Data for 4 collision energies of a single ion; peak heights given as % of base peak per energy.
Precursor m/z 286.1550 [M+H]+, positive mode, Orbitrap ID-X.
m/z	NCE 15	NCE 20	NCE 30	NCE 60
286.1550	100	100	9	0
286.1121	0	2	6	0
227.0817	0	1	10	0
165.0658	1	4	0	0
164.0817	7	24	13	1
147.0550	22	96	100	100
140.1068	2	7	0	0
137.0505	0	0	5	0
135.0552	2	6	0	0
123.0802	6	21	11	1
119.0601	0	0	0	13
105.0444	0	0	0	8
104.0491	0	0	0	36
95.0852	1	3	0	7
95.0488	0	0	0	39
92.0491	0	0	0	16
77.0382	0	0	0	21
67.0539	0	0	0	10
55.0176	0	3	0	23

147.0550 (C8H7N2O+) becomes the base peak at high energy, while 286.1550 (C16H20N3O2+) holds that role at low energy.
Annotate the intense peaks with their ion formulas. 227.0817 C13H11N2O2+; 164.0817 C8H10N3O+; 147.0550 C8H7N2O+; 123.0802 C8H11O+; 119.0601 C7H7N2+; 104.0491 C7H6N+; 95.0488 C6H7O+; 92.0491 C6H6N+. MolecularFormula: C16H19N3O2. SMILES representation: Nc1noc2cc(CNC(=O)C3CC34CCCC4)ccc12.
